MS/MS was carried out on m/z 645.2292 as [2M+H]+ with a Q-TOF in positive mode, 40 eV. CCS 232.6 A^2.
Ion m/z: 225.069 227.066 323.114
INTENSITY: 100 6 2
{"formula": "C14H18N4O3S", "rdbe": "8", "smiles": "CCc1noc(CN2CCCc3ccc(S(N)(=O)=O)cc32)n1"}
